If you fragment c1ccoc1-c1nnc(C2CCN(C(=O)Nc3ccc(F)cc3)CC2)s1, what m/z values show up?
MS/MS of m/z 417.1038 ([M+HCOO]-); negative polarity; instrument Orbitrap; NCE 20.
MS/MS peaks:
44.998: 6.0 / 234.069: 22.8 / 371.096: 100.0
